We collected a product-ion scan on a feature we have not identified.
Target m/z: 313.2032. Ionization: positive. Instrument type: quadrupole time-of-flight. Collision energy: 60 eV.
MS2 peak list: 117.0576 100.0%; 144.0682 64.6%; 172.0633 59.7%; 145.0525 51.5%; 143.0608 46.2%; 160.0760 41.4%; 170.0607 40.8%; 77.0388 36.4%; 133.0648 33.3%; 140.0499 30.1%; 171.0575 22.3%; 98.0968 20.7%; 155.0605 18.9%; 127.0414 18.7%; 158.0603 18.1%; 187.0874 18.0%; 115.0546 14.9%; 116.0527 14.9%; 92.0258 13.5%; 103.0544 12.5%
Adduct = [M+H]+
Formula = C18H24N4O
Smiles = COc1ccc(-c2n[nH]cc2CN2CCN(C3CC3)CC2)cc1
